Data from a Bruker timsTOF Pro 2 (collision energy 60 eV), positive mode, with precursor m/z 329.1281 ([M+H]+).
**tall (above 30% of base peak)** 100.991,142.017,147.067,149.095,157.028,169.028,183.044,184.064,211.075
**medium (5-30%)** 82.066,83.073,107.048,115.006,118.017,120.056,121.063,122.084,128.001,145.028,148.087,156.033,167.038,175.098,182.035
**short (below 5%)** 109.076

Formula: C16H17ClN6
Name: 6-{2-[(1H-1,3-benzodiazol-1-yl)methyl]pyrrolidin-1-yl}-5-chloropyrimidin-4-amine
Smiles: C1CCC(Cn2cnc3ccccc32)N1c1ncnc(N)c1Cl
